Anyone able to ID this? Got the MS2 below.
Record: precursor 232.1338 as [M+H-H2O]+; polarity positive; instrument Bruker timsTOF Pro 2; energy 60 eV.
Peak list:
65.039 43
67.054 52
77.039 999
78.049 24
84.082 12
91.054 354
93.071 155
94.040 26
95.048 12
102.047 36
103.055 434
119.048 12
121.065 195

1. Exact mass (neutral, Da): 249.1365
2. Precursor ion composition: C14H18NO2+
3. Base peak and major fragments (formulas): 121.065 C8H9O+, 103.055 C8H7+, 93.071 C7H9+, 91.054 C7H7+, 77.039 C6H5+
4. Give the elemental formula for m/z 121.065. C8H9O+
5. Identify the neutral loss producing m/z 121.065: C6H9NO
6. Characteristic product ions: 91.054 = benzyl/tropylium; 77.039 = phenyl
7. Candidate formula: C14H19NO3
8. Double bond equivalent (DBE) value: 6
9. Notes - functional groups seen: amide; phenol; alcohol; benzene ring
10. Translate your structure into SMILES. CC(C(=O)NC1CCC(O)C1)c1cccc(O)c1
